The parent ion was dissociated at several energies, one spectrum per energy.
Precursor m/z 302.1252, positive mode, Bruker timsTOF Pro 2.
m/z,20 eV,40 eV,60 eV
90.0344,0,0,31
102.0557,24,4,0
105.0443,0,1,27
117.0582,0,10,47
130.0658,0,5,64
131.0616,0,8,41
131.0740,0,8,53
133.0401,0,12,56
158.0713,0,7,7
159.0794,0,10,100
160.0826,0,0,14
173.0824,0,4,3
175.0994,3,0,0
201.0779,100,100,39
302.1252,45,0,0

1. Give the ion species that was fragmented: [M+H]+
2. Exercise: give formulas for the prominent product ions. 201.0779 C10H9N4O+, 133.0401 C7H5N2O+, 105.0443 C6H5N2+, 102.0557 C4H8NO2+, 90.0344 C6H4N+
3. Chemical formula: C14H15N5O3
4. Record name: 1-({[2-(1H-pyrazol-1-yl)pyridin-4-yl]methyl}carbamoyl)azetidine-3-carboxylic acid
5. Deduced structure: O=C(O)C1CN(C(=O)NCc2ccnc(-n3cccn3)c2)C1
